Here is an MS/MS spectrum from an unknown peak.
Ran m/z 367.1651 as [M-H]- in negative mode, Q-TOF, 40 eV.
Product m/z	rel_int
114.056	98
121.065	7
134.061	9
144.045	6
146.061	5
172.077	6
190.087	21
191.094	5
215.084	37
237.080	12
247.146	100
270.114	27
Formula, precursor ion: C21H23N2O4-. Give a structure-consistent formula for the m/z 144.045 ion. C9H6NO-. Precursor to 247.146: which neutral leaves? C7H4O2. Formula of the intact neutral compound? C21H24N2O4. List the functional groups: amide; phenol; methoxy; benzene ring; pyrrolidine. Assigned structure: COc1cc(C)ccc1CNC(=O)C1CCCN1C(=O)c1ccccc1O.
